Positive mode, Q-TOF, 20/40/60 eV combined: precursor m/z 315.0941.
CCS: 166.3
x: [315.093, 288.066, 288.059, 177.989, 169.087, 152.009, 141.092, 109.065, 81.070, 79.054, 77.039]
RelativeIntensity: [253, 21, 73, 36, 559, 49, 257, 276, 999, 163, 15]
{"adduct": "[M+Na]+", "formula": "C12H15F3N2O3", "name": "N-[(5,5-dimethyloxolan-2-yl)methyl]-5-(trifluoromethyl)-1,3-oxazole-4-carboxamide", "smiles": "C(NC(=O)c1ncoc1C(F)(F)F)C1CCC(C)(C)O1"}
